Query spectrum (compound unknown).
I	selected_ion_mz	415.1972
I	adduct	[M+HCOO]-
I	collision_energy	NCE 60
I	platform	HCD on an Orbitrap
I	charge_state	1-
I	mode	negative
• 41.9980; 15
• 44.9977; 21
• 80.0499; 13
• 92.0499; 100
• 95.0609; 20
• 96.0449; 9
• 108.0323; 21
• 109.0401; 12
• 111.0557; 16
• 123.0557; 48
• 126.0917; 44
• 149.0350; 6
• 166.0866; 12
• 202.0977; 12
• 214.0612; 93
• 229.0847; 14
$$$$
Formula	C20H26N4O3
Smiles	Cc1c(NC(=O)CNC(=O)C2CCCCC2)c(=O)n(-c2ccccc2)n1C
